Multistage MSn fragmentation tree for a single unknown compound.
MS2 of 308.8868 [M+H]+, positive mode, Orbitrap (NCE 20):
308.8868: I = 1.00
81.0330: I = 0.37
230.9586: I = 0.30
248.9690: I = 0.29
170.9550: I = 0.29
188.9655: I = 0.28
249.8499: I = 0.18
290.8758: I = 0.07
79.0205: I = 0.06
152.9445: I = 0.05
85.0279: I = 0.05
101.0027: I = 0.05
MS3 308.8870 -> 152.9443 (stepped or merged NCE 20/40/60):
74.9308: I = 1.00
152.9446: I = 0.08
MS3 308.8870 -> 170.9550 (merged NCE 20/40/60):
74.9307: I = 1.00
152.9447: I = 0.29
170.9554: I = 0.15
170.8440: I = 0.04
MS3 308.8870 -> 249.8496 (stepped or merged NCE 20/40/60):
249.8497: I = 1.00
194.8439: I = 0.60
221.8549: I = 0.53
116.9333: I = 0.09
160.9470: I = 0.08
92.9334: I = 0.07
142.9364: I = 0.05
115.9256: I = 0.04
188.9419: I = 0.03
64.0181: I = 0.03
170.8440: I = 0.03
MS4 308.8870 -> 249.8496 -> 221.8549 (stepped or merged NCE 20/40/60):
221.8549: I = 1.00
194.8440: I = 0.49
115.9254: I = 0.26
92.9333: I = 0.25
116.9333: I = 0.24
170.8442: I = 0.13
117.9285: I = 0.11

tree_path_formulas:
C7H7Br2N2O2+ -(C2H3BrO2)-> C5H4BrN2+
C7H7Br2N2O2+ -(C2H5NO)-> C5H2Br2NO+ -(CO)-> C4H2Br2N+
formula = C7H6Br2N2O2
class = Carboxylic acids and derivatives
np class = Alkaloids > Histidine alkaloids
smiles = O=C1NCC(O)n2c1cc(Br)c2Br
name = 6,7-dibromo-4-hydroxy-1H,2H,3H,4H-pyrrolo[1,2-a]pyrazin-1-one
main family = Agelasidae
